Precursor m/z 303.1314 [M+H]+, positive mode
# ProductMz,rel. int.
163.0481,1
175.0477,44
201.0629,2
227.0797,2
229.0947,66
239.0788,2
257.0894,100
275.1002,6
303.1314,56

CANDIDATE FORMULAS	C14H17F3N2O2 (-0.3 ppm), C10H23ClN2O6 (-1.1 ppm), C11H24ClFN2O2S (+3.4 ppm), C17H16F2N2O (+3.5 ppm); 21 CHNOPSFCl formulas within 5 ppm
FORMULA	C14H17F3N2O2
FRAGMENTS	275.1002 C12H14F3N2O2+; 257.0894 C12H12F3N2O+; 229.0947 C11H12F3N2+; 175.0477 C7H6F3N2+
SMILES	CCOC(=O)C1CCN(c2ccc(C(F)(F)F)cn2)CC1
INSTRUMENT	Orbitrap ID-X
COLLISION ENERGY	30% (normalized)
